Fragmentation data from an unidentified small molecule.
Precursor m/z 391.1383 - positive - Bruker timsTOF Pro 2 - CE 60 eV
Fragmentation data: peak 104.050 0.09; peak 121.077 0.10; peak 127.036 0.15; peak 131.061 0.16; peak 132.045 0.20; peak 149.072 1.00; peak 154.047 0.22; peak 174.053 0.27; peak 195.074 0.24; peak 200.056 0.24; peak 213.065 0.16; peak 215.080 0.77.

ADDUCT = [M+H]+
FORMULA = C19H17F3N4O2
SMILES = Cc1nc2c(c(C(F)(F)F)n1)CC(C(=O)Nc1cccc3c1C(=O)NC3)CC2
